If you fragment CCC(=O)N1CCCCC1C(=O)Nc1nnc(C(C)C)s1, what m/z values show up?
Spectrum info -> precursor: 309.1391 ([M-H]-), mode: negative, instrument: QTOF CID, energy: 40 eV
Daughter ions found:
152.083 [100]; 167.094 [2]; 208.109 [44];
253.113 [9] = C11H17N4OS-
